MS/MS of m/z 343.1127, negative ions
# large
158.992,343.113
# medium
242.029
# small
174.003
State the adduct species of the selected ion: [M-H]-
What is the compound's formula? C15H21FN2O4S
Formula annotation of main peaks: 174.003 C6H5FNO2S-
functional_groups: amide; sulfonamide; benzene ring; morpholine; aryl fluoride
Elucidated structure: CC1CN(C(=O)CCCNS(=O)(=O)c2ccc(F)cc2)CCO1
MS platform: Orbitrap ID-X
Collision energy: 20% (normalized)
